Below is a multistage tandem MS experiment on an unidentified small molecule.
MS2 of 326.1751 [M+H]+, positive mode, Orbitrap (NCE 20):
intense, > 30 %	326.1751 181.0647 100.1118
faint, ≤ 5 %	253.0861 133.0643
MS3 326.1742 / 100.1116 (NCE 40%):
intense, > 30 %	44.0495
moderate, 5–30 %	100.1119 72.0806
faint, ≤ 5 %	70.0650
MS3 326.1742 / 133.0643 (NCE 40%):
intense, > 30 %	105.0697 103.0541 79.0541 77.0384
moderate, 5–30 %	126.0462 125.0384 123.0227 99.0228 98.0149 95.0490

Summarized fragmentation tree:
C20H24NO3+, minus C14H10O3 gives C6H14N+
C20H24NO3+, minus C11H15NO2 gives C9H9O+
1. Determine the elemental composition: C20H23NO3
2. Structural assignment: CCN(CC)CCOC(=O)C1c2ccccc2Oc2ccccc21
